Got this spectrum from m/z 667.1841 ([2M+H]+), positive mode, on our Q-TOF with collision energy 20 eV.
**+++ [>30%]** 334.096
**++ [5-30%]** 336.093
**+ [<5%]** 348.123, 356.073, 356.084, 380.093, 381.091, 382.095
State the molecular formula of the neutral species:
C16H16ClN3O3
